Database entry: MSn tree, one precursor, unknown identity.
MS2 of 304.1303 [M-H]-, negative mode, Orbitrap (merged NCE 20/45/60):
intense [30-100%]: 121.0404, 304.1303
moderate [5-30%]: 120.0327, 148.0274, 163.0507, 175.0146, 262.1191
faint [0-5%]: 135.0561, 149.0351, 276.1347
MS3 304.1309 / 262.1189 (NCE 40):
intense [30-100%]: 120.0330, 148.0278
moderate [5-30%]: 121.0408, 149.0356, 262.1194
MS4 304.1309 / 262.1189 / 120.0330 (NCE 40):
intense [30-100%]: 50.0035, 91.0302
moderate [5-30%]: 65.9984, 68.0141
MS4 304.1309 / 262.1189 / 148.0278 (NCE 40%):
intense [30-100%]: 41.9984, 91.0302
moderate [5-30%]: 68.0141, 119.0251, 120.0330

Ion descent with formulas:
C15H18N3O4-, minus C2H2O gives C13H16N3O3-, minus C7H12NO2 gives C6H4N2O-
C15H18N3O4-, minus C2H2O gives C13H16N3O3-, minus C6H12NO gives C7H4N2O2-
FORMULA: C15H19N3O4
SMILES: NC(C(=O)Nc1ccc2c(c1)OCC(=O)N2)C1CCOCC1
